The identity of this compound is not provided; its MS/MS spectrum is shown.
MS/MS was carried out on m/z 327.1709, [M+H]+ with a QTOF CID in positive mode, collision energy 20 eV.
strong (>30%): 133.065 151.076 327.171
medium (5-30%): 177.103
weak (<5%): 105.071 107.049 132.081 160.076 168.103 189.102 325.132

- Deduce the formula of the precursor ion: C19H23N2O3+
- Note: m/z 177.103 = C10H13N2O+
- Best-fit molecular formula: C19H22N2O3
- Identify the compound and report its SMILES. O=C(NCc1ccccc1OCCO)C1CCCc2cccnc21
- Title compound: N-{[2-(2-hydroxyethoxy)phenyl]methyl}-5,6,7,8-tetrahydroquinoline-8-carboxamide
